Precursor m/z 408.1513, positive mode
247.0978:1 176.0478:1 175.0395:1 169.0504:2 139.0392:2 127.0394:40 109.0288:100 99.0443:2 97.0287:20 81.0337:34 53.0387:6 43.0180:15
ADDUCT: [M+NH4]+
FORMULA: C16H22O11
NP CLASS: Carbohydrates / Saccharides
SMILES: O=C(C)OC1C(OC(C)=O)OC(COC(C)=O)C(OC(C)=O)C1OC(C)=O
NAME: beta-D-Glucose pentaacetate
REPORTED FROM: Wendlandia tinctoria
INSTRUMENT: Orbitrap ID-X
COLLISION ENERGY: 60% (normalized)
